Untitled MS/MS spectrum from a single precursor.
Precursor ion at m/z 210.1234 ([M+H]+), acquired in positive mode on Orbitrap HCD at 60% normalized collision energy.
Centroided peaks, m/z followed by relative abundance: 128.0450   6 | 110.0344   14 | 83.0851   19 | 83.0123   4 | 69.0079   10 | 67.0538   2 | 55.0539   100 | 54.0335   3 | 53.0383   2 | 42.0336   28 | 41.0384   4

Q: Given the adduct [M+H]+, what is the neutral mass? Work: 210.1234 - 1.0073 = 209.1161 Da.
Even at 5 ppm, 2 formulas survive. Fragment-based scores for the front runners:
C10H15N3O2 -1.4 ppm, 100%
C5H16ClN7 +2.6 ppm, 69%
The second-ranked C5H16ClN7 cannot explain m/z 83.0851, whereas C10H15N3O2 assigns it as C6H11+.
Fragment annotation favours C10H15N3O2, with a -1.4 ppm error and RDBE of 5.
Product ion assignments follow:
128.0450 C4H6N3O2+, loss of C6H10
110.0344 C4H4N3O+, loss of C6H12O
83.0851 C6H11+, loss of C4H5N3O2
55.0539 C4H7+, loss of C6H9N3O2
41.0384 C3H5+, loss of C7H11N3O2
Possible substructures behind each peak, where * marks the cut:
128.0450 *n1nnc(C(=O)O)c1C
110.0344 *C(=O)c1nnn(*)c1C
83.0851 *CC1CCCC1
55.0539 *CCCC*
Final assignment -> 1-(cyclopentylmethyl)-5-methyl-1H-1,2,3-triazole-4-carboxylic acid, C10H15N3O2, Cc1c(C(=O)O)nnn1CC1CCCC1
